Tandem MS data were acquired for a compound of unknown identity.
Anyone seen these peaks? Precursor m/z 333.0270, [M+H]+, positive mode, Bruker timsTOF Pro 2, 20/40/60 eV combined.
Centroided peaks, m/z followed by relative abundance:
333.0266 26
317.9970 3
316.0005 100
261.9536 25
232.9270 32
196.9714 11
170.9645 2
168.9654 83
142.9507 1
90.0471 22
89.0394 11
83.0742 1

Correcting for [M+H]+, the parent compound comes out at 333.0270 - 1.0073 = 332.0197 Da.
Allowing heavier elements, C12H17BrN2O2S fits at +0.9 ppm (RDBE 5).
Subformula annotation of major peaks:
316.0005 C12H15BrNO2S+, loss of ammonia (H3N)
261.9536 C8H9BrNO2S+, loss of C4H9N
232.9270 C7H6BrO2S+, loss of C5H12N2
168.9654 C7H6Br+, loss of C5H12N2O2S
90.0471 C7H6+, loss of C5H12BrN2O2S
89.0394 C7H5+, loss of C5H13BrN2O2S
Output: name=1-(4-bromo-3-methylbenzenesulfonyl)piperidin-3-amine; formula=C12H17BrN2O2S; smiles=Cc1cc(S(=O)(=O)N2CCCC(N)C2)ccc1Br
